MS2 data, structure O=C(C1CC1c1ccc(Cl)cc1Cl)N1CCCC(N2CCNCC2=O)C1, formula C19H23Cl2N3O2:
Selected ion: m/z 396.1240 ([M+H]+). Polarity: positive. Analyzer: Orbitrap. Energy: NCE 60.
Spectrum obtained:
"56.0495","6" | "84.0807","70" | "115.0542","3" | "149.0152","10" | "150.0230","5"
"177.0103","4" | "178.0179","100" | "184.1444","5" | "212.9870","4"
